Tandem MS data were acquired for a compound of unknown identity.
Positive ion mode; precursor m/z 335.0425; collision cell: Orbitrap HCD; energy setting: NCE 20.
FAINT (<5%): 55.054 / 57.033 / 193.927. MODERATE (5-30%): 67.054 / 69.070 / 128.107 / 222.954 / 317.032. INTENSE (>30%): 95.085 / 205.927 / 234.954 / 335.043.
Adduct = [M+H]+
Formula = C12H19BrN2O2S
Smiles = COc1nsc(CNCC(CO)CC2CC2)c1Br
